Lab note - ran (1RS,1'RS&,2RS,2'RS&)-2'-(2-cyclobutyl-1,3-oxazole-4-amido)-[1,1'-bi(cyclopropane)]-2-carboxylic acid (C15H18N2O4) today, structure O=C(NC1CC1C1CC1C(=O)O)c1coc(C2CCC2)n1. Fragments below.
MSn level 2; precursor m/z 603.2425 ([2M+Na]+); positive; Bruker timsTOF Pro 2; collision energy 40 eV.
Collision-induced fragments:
313.1165 : 100.0
181.1016 : 44.7
273.1234 : 4.1
131.0818 : 2.9
